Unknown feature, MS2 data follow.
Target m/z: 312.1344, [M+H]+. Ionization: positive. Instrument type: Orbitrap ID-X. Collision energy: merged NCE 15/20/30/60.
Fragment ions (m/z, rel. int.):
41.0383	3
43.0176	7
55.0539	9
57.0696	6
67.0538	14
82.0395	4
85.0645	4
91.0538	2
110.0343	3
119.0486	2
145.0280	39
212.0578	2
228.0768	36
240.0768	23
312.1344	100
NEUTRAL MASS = 311.1270
FORMULA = C17H17N3O3
RDBE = 11
GROUPS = amide; benzene ring; furan; pyrazole
SMILES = O=C(Nc1cnn(C2CCOCC2)c1)c1cc2ccccc2o1
